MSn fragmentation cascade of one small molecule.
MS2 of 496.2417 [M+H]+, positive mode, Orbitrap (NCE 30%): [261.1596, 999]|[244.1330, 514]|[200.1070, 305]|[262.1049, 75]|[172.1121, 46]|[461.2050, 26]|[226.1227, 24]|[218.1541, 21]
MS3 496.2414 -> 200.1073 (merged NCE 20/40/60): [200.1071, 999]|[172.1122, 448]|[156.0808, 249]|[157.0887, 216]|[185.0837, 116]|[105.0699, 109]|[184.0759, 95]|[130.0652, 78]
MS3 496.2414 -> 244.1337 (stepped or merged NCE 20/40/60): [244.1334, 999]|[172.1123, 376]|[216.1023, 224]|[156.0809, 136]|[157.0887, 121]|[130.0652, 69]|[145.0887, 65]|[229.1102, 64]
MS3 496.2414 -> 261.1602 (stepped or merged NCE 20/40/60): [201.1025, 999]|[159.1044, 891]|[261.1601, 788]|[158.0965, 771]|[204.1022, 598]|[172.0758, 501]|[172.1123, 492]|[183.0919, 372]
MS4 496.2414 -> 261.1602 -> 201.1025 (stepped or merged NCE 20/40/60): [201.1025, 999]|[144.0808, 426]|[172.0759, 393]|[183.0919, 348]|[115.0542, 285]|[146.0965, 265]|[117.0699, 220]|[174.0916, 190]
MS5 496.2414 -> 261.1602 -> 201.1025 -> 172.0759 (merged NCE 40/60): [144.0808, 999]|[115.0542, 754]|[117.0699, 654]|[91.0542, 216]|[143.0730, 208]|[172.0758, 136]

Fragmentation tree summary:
C25H33F3N3O4+ -(C12H19F3N2O3)-> C13H14NO+
C25H33F3N3O4+ -(C10H15F3N2O2)-> C15H18NO2+
C25H33F3N3O4+ -(C10H12F3NO2)-> C15H21N2O2+ -(C3H8O)-> C12H13N2O+ -(CH3N)-> C11H10NO+
1. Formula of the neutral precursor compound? C25H32F3N3O4
2. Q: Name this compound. Silodosin
3. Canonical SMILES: CC(Cc1cc2c(c(C(N)=O)c1)N(CCCO)CC2)NCCOc1ccccc1OCC(F)(F)F
